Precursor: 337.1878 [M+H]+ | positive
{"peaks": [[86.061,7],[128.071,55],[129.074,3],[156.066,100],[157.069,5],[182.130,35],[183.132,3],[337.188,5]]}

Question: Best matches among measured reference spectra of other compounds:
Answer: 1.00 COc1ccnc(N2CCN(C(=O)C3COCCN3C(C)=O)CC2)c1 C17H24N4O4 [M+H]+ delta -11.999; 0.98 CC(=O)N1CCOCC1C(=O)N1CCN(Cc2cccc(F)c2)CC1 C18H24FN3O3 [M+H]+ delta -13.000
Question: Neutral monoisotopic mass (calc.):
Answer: 336.1798
Question: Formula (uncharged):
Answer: C16H24N4O4
Question: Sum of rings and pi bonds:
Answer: 7
Question: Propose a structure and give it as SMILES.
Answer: CC(=O)N1CCOCC1C(=O)N1CCN(Cc2cc(C)on2)CC1
Question: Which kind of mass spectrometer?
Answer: Bruker timsTOF Pro 2
Question: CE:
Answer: 20 eV
Question: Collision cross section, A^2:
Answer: 176.6
